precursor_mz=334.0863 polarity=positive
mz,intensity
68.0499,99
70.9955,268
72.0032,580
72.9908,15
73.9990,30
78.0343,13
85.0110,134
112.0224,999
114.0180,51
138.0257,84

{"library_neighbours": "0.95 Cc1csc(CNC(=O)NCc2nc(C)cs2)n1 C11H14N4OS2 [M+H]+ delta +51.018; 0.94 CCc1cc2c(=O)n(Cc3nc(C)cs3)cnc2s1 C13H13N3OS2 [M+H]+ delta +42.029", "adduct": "[M+H]+", "formula": "C15H15N3O4S", "groups": "ester, furan, thiazole, pyrimidine", "smiles": "CCOC(=O)c1c(C)oc2ncn(Cc3nc(C)cs3)c(=O)c12", "instrument": "Bruker timsTOF Pro 2", "collision_energy": "60 eV", "ccs": "173.1"}
